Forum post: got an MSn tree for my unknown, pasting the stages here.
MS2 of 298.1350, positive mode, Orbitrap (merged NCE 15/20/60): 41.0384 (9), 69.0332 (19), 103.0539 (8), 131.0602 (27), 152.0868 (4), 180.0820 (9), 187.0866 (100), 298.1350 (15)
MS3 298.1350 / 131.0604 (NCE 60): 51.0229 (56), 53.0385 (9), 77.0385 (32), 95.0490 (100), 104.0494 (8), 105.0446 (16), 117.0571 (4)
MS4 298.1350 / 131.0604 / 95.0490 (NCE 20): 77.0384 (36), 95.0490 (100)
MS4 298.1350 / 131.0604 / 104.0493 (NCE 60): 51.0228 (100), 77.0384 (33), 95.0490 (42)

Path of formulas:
C17H17FN3O+, minus C9H10FNO gives C8H7N2+, minus CHN gives C7H6N+
adduct	[M+H]+
formula	C17H16FN3O
smiles	CC(Cn1ncc2ccccc21)C(=O)Nc1ccc(F)cc1
